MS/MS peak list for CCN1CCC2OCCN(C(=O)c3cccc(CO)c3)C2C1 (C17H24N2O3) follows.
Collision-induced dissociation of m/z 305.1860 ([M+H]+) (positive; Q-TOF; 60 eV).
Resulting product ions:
77.0390 5 C6H5+
80.0497 2 C5H6N+
82.0654 2 C5H8N+
89.0387 100 C7H5+
107.0495 14 C7H7O+
110.0968 3 C7H12N+
135.0449 33 C8H7O2+
Collision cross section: 178.7
